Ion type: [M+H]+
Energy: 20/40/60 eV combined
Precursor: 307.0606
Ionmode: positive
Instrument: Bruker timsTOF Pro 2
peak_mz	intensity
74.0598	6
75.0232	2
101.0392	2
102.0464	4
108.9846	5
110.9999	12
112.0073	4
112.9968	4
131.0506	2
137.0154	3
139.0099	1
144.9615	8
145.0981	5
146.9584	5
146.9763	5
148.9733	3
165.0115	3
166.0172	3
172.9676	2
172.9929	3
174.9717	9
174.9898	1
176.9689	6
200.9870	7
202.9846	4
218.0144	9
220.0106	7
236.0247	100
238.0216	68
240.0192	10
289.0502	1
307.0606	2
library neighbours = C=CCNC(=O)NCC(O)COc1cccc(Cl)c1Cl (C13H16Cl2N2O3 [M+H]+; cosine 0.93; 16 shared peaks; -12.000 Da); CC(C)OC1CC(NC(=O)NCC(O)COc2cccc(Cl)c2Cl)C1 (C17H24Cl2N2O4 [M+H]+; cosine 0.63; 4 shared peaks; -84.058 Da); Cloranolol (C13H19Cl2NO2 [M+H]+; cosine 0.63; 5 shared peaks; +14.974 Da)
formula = C12H16Cl2N2O3
precursor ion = C12H17Cl2N2O3+
fragments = 236.0247 C9H12Cl2NO2+, 218.0144 C9H10Cl2NO+, 110.9999 C6H4Cl+
name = 1-[3-(2,3-dichlorophenoxy)-2-hydroxypropyl]-3-ethylurea
smiles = CCNC(=O)NCC(O)COc1cccc(Cl)c1Cl
